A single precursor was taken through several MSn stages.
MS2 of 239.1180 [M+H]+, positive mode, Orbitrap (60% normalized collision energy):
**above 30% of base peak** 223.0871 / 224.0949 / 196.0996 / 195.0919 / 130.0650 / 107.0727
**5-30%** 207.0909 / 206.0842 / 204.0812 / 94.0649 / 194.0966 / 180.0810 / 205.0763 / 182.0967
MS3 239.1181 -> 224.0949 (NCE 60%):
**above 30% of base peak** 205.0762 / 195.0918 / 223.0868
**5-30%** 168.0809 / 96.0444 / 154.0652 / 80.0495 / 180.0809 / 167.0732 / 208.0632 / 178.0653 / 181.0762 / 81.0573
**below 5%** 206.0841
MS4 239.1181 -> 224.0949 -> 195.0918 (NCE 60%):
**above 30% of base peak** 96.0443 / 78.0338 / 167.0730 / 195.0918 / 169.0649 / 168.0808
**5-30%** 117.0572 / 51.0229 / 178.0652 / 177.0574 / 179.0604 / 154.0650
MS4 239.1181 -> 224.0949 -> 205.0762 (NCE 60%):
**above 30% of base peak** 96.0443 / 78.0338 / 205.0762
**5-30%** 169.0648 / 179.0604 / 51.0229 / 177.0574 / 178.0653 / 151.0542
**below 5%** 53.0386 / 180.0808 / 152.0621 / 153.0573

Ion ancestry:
C15H15N2O+ -(CH3)-> C14H12N2O+ -(CHO)-> C13H11N2+
C15H15N2O+ -(CH3)-> C14H12N2O+ -(H3O)-> C14H9N2+
Question: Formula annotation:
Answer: C15H14N2O
Question: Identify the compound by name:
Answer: Semaxanib
Question: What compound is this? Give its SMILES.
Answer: Cc1cc(C)c(C=C2C(=O)Nc3ccccc32)[nH]1
